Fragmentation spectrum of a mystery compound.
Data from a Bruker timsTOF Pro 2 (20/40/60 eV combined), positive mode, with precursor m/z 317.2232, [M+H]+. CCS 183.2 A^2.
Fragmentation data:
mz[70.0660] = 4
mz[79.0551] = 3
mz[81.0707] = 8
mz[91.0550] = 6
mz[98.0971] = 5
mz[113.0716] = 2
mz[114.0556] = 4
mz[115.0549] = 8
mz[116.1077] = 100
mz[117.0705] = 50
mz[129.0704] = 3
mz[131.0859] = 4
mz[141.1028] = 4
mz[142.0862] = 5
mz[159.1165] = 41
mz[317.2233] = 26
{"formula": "C19H28N2O2", "smiles": "CC1(C)CCC(NC(=O)N2CCCC2CCO)c2ccccc21"}
